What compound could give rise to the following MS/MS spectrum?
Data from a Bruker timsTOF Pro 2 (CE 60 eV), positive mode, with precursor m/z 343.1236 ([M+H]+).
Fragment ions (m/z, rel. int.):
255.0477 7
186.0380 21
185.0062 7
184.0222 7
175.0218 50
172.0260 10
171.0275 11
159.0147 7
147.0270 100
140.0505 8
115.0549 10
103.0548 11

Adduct [M+H]+ -> M = 343.1236 - 1.0073 = 342.1163 Da
Formula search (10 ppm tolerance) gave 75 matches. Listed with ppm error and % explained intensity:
C14H19FN4O3S +0.4 ppm, 95%
C13H18N4O7 -3.6 ppm, 97%
C17H18N4O2S +3.7 ppm, 100%
C19H16F2N2O2 -4.9 ppm, 94%
C17H18N4O2S explains the most fragment signal, so it is taken as the formula (+3.7 ppm, 11 rings plus double bonds).
Subformula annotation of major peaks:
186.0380 C11H8NS+, loss of C6H11N3O2
185.0062 C11H5OS+, loss of C6H14N4O
184.0222 C11H6NS+, loss of C6H13N3O2
175.0218 C10H7OS+, loss of C7H12N4O
171.0275 C11H7S+, loss of C6H12N4O2
159.0147 C9H5NS+, loss of C8H14N3O2
147.0270 C9H7S+, loss of C8H12N4O2
Fragment-to-structure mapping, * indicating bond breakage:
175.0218 *c1sc2ccccc2c1COC
147.0270 *Cc1c(*)sc2ccccc12
Taken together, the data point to 7-[3-(methoxymethyl)-1-benzothiophene-2-carbonyl]-3-methyl-5H,6H,7H,8H-[1,2,4]triazolo[4,3-a]pyrazine (C17H18N4O2S; COCc1c(C(=O)N2CCn3c(C)nnc3C2)sc2ccccc12).
